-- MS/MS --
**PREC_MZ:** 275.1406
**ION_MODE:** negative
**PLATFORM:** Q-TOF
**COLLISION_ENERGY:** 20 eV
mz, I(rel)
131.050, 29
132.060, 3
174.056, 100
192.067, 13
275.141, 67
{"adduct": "[M-H]-", "neutral_mass": "276.1474", "formula": "C15H20N2O3", "fragments": "174.056 C10H8NO2-; 131.050 C9H7O-", "name": "2-{3-[(2R)-2-methylmorpholin-4-yl]-3-oxopropyl}benzamide", "smiles": "CC1CN(C(=O)CCc2ccccc2C(N)=O)CCO1"}
